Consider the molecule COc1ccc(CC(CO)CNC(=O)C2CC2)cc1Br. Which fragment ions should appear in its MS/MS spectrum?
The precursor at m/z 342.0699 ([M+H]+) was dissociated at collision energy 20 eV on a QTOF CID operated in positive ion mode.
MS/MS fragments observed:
+++ [> 30 %] | 239.0072 [C11H12BrO+], 274.0442 [C11H17BrNO2+], 324.0600 [C15H19BrNO2+], 342.0705 [C15H21BrNO3+]
++ [5–30 %] | 160.0891 [C11H12O+], 198.9758 [C8H8BrO+], 256.0339 [C11H15BrNO+]
+ [≤ 5 %] | 325.0436 [C15H18BrO3+]
CCS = 168.0
